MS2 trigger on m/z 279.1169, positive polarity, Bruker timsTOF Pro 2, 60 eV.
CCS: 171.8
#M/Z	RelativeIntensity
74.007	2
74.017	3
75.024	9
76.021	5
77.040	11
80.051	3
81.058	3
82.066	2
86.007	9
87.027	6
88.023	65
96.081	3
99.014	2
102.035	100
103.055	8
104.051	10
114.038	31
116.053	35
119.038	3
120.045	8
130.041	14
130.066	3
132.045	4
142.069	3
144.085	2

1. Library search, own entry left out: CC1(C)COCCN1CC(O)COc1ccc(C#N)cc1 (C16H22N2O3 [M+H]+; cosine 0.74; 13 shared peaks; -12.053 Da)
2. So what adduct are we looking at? [M+H]+
3. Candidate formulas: C14H18N2O2S (+2.6 ppm), C13H20ClFO3 (+4.0 ppm), C7H18F3N4O2P (-8.4 ppm); 28 CHNOPSFCl formulas within 10 ppm
4. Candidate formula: C14H18N2O2S
5. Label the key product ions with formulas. 130.041 C9H6O+; 116.053 C5H10NS+; 114.038 C5H8NS+; 102.035 C7H4N+; 88.023 C3H6NS+
6. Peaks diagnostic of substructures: 77.040 = phenyl
7. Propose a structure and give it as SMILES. N#Cc1ccc(OCC(O)CN2CCSCC2)cc1
